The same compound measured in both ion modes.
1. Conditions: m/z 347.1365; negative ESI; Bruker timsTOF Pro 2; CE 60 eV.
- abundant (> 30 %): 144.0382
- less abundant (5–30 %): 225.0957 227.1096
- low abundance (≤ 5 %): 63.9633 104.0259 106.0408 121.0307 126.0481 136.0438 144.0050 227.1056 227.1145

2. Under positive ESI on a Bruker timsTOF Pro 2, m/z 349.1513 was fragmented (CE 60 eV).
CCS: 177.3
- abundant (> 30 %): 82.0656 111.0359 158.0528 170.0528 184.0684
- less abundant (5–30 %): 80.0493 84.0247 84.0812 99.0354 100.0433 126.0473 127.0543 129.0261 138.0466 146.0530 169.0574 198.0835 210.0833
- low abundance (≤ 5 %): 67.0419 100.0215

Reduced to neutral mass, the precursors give 348.1438 from 347.1365 as [M-H]-, 348.1440 from 349.1513 as [M+H]+.
1. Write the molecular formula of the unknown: C14H22F2N4O2S
2. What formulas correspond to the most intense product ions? from the [M+H]+ precursor, 184.0684 C8H8F2N3+; 170.0528 C7H6F2N3+; 158.0528 C6H6F2N3+; 138.0466 C6H5FN3+; 82.0656 C5H8N+
3. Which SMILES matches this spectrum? CCCCS(=O)(=O)N1CCC(CNc2nccc(C(F)F)n2)C1
